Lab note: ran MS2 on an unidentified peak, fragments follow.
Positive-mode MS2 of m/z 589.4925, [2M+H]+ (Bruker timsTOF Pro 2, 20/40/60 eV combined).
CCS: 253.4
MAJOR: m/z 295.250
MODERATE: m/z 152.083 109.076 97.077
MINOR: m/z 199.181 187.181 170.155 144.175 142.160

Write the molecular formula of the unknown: C16H30N4O. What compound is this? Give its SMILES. Cc1n[nH]c(C)c1CNC(=O)N(CC(C)C)CC(C)(C)C.
